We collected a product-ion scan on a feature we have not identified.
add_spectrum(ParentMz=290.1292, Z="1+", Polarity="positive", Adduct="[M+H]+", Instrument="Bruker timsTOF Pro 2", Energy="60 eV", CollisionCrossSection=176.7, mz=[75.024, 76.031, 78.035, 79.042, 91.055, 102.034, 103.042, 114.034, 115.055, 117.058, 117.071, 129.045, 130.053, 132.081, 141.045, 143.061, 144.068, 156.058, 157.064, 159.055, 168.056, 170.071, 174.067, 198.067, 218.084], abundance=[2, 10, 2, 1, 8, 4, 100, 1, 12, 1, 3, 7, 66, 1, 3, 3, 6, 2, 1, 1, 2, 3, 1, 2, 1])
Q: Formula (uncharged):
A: C18H15N3O
Q: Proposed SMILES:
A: O=C(NC1CC1c1ccccc1)c1ccnc2ccncc12
